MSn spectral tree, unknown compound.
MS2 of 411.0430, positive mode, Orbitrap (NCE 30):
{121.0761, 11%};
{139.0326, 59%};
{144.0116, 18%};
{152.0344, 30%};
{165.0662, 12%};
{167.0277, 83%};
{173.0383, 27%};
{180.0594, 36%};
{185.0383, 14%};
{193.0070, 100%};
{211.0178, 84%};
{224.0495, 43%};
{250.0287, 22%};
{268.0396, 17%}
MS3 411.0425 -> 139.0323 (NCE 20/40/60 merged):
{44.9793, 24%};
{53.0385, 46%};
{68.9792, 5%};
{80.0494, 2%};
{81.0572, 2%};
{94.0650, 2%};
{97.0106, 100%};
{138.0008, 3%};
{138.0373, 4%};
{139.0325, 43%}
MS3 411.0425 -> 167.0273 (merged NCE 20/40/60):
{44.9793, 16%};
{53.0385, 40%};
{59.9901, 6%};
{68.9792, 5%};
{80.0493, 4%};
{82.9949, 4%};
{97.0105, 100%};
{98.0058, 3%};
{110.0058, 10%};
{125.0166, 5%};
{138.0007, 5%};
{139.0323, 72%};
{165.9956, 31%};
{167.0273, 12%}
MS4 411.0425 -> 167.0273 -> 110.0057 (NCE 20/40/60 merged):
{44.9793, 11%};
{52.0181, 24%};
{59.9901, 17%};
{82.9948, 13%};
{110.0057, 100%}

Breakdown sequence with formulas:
C15H15N4O6S2+ -(C9H8N2O6S)-> C6H7N2S+
C15H15N4O6S2+ -(C8H8N2O5S)-> C7H7N2OS+ -(C2H3NO)-> C5H4NS+
Adduct: [M+H]+
Formula: C15H14N4O6S2
Class: Lactams / Beta lactams
Smiles: Nc1nc(C(=CCC(=O)O)C(=O)NC2C(=O)N3C(C(=O)O)=CCSC23)cs1
Name: ceftibuten
